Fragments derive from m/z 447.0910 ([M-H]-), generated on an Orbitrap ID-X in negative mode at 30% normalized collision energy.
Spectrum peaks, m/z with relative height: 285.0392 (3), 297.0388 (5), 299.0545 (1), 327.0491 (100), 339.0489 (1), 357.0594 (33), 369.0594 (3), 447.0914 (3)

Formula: C21H20O11
Groups: phenol; alcohol; benzene ring
Smiles: O=c1cc(-c2ccc(O)c(O)c2)oc2c(C3OC(CO)C(O)C(O)C3O)c(O)cc(O)c12
Name: Orientin
